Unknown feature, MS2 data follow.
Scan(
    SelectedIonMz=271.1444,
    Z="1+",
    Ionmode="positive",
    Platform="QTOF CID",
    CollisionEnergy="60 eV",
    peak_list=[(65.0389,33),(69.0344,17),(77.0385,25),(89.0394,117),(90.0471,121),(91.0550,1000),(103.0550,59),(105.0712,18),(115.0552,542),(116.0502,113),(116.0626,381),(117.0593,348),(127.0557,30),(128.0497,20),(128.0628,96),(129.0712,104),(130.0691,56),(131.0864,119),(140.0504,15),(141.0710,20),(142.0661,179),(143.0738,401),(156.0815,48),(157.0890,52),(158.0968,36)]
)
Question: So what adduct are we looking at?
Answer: [M+H]+
Question: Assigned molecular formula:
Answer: C16H18N2O2
Question: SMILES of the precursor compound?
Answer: C(#N)C(C)(C)c1ccccc1CN1C(=O)CC(C)C1=O
